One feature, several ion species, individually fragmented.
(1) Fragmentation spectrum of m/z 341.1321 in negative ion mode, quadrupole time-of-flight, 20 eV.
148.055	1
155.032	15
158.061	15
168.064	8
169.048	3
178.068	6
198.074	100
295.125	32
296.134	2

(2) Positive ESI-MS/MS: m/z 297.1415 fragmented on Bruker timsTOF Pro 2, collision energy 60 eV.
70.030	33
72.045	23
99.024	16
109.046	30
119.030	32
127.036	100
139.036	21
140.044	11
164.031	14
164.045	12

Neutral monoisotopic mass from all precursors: 296.1339 from 341.1321 as [M+HCOO]-, 296.1342 from 297.1415 as [M+H]+.
Formula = C15H18F2N2O2
Fragments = from the [M+H]+ precursor, 164.031 C9H4F2N+; 139.036 C8H5F2+; 127.036 C7H5F2+; 72.045 C3H6NO+; 70.030 C3H4NO+
Smiles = C1(NC(=O)N2CCOC(c3ccc(F)c(F)c3)C2)CC1C
